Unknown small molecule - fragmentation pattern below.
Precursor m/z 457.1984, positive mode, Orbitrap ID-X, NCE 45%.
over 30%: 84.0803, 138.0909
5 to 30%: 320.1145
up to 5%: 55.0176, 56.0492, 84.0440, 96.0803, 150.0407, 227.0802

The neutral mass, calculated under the [M+H]+ assumption, is 457.1984 - 1.0073 = 456.1911 Da.
The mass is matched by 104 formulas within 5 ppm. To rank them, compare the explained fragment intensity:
C25H24N6O3 +0.3 ppm, 100%
C25H32N2O2S2 +1.3 ppm, 100%
C19H30Cl2N8O -1.8 ppm, 100%
Rather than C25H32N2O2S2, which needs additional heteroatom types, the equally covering C25H24N6O3 is selected (+0.3 ppm, RDBE 17).
Annotated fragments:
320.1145 C17H14N5O2+, loss of C8H11NO
138.0909 C8H12NO+, loss of C17H13N5O2
84.0803 C5H10N+, loss of C20H15N5O3; tetrahydropyridinium (piperidine type)
55.0176 C3H3O+, loss of C22H22N6O2
Substructures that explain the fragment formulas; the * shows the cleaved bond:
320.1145 *n1c(=O)n(-c2ccc(Oc3ccccc3)cc2)c2c(N)ncnc21
138.0909 *C1CCCN(C(=O)C=C)C1
84.0803 *C1CCCN(*)C1
55.0176 *C(=O)C=C
Output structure C(=O)(C=C)N1CCCC(n2c(=O)n(-c3ccc(Oc4ccccc4)cc3)c3c(N)ncnc32)C1, formula C25H24N6O3.
Without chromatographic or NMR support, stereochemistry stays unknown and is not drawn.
